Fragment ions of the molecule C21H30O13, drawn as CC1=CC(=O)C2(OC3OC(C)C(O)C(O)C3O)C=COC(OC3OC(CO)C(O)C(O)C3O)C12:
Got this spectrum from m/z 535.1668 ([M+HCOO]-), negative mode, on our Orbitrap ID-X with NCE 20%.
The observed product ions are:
mz,intensity,formula
163.0400,100,C9H7O3-
179.0560,51,C6H11O6-
89.0241,27,C3H5O3-
119.0349,13,C4H7O4-
59.0135,10,C2H3O2-
161.0454,10,C6H9O5-
143.0351,9,C6H7O4-
101.0243,7,C4H5O3-
